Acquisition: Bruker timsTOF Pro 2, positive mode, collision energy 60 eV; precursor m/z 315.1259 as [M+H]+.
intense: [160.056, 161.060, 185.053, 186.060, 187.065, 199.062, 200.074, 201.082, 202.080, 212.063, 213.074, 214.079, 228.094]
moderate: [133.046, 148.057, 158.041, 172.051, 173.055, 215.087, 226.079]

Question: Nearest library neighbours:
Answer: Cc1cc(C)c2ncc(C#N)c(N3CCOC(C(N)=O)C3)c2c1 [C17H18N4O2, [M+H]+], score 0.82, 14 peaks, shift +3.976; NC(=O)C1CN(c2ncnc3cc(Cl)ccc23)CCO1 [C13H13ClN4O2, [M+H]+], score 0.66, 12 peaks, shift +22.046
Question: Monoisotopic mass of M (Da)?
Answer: 314.1179
Question: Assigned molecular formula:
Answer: C16H15FN4O2
Question: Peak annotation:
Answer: 214.079 C12H9FN3+; 212.063 C12H7FN3+; 201.082 C12H10FN2+; 200.074 C12H9FN2+; 186.060 C11H7FN2+
Question: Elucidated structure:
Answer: C1CN(c2c(C#N)cnc3c(C)cc(F)cc23)CC(C(N)=O)O1
